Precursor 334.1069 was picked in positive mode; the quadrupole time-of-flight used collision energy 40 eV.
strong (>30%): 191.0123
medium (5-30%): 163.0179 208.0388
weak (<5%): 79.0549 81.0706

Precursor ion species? [M+H]+. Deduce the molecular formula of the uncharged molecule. C15H15F4NO3. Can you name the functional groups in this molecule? carboxylic acid, amide, benzene ring, trifluoromethyl, aryl fluoride. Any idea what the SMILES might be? O=C(NC1CCC(C(=O)O)CC1)c1cc(C(F)(F)F)ccc1F.
